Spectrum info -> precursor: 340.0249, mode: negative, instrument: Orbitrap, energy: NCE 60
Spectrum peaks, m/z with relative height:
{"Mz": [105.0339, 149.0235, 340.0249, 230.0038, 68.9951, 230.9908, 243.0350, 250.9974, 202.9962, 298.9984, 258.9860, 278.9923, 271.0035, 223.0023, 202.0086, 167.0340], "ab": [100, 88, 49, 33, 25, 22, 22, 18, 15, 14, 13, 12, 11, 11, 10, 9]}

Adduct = [M-H]-
Formula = C15H10F3NO3S
Smiles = Cc1nc(-c2c(C(F)(F)F)oc3cc(O)cc(C)c3c2=O)cs1
